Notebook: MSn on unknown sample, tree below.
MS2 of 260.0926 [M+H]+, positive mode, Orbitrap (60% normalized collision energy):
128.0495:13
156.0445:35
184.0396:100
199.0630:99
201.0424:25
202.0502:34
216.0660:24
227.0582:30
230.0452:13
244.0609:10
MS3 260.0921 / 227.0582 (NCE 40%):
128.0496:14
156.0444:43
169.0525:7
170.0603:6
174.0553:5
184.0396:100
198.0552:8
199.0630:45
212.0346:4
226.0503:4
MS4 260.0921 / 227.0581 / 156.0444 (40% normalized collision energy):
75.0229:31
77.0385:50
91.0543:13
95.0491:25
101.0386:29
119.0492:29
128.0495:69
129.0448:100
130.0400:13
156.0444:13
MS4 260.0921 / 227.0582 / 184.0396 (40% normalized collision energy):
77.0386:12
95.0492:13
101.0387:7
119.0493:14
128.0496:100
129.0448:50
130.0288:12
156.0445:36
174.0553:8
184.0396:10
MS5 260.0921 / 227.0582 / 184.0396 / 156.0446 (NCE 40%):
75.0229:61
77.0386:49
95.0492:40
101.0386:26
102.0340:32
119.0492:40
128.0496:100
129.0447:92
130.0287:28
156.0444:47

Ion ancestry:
C14H14NO4+, minus CH5O gives C13H9NO3+, minus C2H3O gives C11H6NO2+, minus CO gives C10H6NO+
formula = C14H13NO4
smiles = COc1ccc2c(OC)c3ccoc3nc2c1OC
name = Skimmianine
